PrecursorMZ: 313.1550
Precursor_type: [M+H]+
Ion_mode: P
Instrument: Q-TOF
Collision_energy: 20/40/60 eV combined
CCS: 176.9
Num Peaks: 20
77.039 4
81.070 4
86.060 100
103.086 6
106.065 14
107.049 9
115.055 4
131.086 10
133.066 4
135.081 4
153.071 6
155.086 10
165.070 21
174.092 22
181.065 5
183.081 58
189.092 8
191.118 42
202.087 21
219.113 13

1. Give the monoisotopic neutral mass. 312.1474
2. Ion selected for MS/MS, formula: C18H21N2O3+
3. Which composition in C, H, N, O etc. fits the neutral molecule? C18H20N2O3
4. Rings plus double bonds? 10
5. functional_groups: amide; benzene ring
6. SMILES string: NC(=O)CCCNC(=O)C(Oc1ccccc1)c1ccccc1
7. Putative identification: 4-(2-phenoxy-2-phenylacetamido)butanamide
